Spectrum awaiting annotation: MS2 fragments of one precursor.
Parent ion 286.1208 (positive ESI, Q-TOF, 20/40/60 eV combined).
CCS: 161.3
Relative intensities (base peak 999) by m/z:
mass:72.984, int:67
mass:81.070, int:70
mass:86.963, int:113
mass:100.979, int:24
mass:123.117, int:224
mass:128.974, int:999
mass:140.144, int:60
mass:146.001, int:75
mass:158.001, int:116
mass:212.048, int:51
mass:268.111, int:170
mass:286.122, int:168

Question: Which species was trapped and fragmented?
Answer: [M+H]+
Question: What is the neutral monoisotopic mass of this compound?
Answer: 285.1132
Question: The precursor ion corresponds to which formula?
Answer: C14H21ClNO3+
Question: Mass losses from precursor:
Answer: H2O (water) to 268.111
Question: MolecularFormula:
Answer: C14H20ClNO3
Question: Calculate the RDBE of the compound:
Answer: 5
Question: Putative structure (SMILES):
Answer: CC(C)CC1(CO)CCCN1C(=O)c1ccoc1Cl
